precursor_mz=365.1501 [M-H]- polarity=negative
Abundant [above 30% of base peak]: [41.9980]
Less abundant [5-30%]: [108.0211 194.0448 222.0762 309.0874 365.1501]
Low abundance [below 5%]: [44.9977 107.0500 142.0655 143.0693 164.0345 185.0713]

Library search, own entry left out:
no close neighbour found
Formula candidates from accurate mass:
C21H22N2O4 (-1.6 ppm), C14H22N8O2S (-3.5 ppm), C20H25F2O2P (+3.7 ppm); 40 CHNOPSFCl formulas within 5 ppm
Elemental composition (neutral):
C21H22N2O4
Elemental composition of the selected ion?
C21H21N2O4-
Annotated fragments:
309.0874 C17H13N2O4-; 194.0448 C9H8NO4-; 41.9980 CNO-
Putative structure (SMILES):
COc1cc2c(cc1C(=O)NCCc1c[nH]c3ccccc13)OCCCO2
Instrument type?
Orbitrap ID-X
Collision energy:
NCE 45%
